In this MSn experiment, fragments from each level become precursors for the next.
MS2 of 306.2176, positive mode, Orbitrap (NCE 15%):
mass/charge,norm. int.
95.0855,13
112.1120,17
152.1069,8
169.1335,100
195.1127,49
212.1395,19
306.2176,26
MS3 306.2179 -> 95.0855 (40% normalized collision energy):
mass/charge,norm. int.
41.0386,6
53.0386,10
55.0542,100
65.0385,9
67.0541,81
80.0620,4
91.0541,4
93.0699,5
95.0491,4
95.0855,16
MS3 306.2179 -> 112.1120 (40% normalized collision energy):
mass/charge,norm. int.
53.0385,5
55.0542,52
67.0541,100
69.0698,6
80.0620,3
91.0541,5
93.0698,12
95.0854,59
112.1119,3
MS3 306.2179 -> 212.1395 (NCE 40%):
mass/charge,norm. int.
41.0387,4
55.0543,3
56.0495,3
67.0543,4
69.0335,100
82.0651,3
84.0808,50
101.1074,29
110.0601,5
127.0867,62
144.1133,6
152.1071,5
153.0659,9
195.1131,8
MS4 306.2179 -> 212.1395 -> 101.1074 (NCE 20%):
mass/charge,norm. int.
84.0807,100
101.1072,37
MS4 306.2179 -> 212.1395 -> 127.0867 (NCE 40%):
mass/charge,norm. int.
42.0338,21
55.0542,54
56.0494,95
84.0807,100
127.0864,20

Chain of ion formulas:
C17H28N3O2+ -(C10H17N3O2)-> C7H11+
C17H28N3O2+ -(C10H14N2O2)-> C7H14N+
C17H28N3O2+ -(C7H10)-> C10H18N3O2+ -(C5H5NO2)-> C5H13N2+
C17H28N3O2+ -(C7H10)-> C10H18N3O2+ -(C4H7NO)-> C6H11N2O+
Adduct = [M+H]+
Formula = C17H27N3O2
Smiles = C1CC1C(=O)N1CCC(NC(=O)NCC2=CCCCC2)CC1
Name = 3-[(cyclohex-1-en-1-yl)methyl]-1-(1-cyclopropanecarbonylpiperidin-4-yl)urea
